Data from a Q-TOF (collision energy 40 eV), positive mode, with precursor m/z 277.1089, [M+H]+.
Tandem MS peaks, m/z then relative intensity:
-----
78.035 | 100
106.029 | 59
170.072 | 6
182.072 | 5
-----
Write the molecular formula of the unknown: C16H12N4O. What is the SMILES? O=C(c1cccnc1)N(c1ccccn1)c1ccccn1.
